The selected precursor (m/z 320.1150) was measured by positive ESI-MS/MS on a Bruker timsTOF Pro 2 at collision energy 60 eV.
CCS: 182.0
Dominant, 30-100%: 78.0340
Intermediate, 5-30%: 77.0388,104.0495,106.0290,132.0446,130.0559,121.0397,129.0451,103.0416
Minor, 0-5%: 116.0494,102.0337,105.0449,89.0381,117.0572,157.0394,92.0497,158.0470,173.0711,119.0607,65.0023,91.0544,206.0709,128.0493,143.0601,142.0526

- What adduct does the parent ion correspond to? [M+H]+
- Calculate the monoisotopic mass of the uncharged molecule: 319.1069
- Formula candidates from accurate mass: C17H13N5O2 (+2.5 ppm), C9H18ClN9S (-5.4 ppm), C11H21ClF3N3S (-6.1 ppm); 51 CHNOPSFCl formulas within 10 ppm
- MolecularFormula: C17H13N5O2
- What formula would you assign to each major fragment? 129.0451 C8H5N2+; 105.0449 C6H5N2+; 78.0340 C5H4N+
- Structure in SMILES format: Cc1noc2nc(C3CC3)cc(-c3nc(-c4ccccn4)no3)c12
